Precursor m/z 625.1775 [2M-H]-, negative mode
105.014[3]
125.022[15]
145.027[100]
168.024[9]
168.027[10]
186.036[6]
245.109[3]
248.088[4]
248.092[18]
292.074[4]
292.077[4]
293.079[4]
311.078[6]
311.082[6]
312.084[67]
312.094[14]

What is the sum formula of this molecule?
C15H14F3NO3
Major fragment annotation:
186.036 C11H5FNO-; 168.027 C8H4F2NO-; 105.014 C7H2F-
Functional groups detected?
carboxylic acid, amide, benzene ring, pyrrolidine, aryl fluoride
What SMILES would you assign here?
O=C(O)C1CC2CCC1N2C(=O)c1ccc(C(F)F)cc1F
Which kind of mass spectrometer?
Bruker timsTOF Pro 2
Energy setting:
60 eV
CCS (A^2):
227.6
